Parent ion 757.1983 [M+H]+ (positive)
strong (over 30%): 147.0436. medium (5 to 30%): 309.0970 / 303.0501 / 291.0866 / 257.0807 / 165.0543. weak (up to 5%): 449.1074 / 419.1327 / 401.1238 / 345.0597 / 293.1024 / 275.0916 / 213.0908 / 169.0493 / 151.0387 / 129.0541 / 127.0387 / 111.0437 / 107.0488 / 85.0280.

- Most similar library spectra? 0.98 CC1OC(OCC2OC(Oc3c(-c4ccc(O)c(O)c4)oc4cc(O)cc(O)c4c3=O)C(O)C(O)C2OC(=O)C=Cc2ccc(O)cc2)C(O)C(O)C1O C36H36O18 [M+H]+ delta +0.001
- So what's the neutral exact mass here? 756.1902
- Anyone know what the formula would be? C36H36O18
- Which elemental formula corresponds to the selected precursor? C36H37O18+
- Substructure-indicative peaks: 147.0436 = coumaroyl acylium
- Class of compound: Phenylpropanoids and polyketides / Flavonoids
- Which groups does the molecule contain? ester, phenol, alcohol, glycoside, benzene ring
- Give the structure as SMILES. CC1OC(Oc2c(-c3ccc(O)c(O)c3)oc3cc(O)cc(O)c3c2=O)C(OC2OC(COC(=O)C=Cc3ccc(O)cc3)C(O)C(O)C2O)C(O)C1O
- Name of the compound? Quercetin 3-O-[2''-O-(6'''-O-p-coumaroyl)-b-D-glucopyranosyl]-a-L-rhamnopyranoside
- MS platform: Orbitrap ID-X
- Which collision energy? 20% (normalized)
